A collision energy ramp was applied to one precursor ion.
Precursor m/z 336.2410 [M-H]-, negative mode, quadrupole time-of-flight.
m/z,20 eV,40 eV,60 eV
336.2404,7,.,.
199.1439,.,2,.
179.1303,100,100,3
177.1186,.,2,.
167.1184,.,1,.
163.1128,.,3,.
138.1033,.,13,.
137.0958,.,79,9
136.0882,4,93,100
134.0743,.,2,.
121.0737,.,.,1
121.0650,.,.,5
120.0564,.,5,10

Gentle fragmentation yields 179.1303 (C9H15N4-) as the main ion, while stronger fragmentation makes 136.0882 (C7H10N3-) the main ion.
FRAGMENTS	179.1303 C9H15N4-, 138.1033 C7H12N3-, 136.0882 C7H10N3-
FORMULA	C17H31N5O2
SMILES	CCC(CC)(CNC(=O)N1CCn2c(C(C)C)nnc2C1C)OC
